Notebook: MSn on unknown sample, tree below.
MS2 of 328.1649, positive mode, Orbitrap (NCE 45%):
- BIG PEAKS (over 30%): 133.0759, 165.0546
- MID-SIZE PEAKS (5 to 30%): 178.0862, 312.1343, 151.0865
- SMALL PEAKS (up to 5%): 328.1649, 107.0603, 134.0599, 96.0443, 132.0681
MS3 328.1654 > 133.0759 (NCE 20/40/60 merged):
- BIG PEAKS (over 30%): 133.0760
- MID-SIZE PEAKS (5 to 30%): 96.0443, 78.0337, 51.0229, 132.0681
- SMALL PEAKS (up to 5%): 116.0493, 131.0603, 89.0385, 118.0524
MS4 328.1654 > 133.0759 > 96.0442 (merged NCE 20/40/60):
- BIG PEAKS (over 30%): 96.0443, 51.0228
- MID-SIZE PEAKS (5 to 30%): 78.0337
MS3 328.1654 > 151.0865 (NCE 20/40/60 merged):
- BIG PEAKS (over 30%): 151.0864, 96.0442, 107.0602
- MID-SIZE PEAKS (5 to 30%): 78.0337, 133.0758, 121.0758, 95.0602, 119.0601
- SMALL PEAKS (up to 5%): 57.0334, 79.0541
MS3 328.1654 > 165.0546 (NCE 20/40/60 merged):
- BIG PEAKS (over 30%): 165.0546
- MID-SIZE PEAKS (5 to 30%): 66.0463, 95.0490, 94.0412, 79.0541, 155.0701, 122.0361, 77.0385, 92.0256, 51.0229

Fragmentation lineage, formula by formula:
C18H22N3O3+ -(C10H13NO3)-> C8H9N2+
C18H22N3O3+ -(C9H13N3)-> C9H9O3+
Adduct	[M+H]+
Formula	C18H21N3O3
Smiles	COc1ccc(C(=O)N(C)C2CN(c3ccccn3)C2)cc1OC
